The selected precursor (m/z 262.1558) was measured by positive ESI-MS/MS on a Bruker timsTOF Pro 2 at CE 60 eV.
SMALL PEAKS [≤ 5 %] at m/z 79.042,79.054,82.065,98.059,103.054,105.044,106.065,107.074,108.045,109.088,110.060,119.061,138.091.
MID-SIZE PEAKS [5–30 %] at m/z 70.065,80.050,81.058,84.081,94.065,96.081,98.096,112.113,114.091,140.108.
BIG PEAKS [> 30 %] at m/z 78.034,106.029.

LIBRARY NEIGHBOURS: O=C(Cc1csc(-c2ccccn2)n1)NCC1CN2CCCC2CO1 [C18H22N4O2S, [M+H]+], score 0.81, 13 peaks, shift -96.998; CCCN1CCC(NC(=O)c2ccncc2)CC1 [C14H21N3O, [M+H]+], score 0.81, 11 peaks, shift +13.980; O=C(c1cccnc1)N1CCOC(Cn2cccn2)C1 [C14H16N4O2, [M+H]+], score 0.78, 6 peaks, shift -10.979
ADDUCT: [M+H]+
NEUTRAL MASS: 261.1477
FORMULA: C14H19N3O2
GROUPS: amide, tertiary amine, pyridine, morpholine, pyrrolidine
SMILES: C1CCN2CC(CNC(=O)c3ccncc3)OCC12
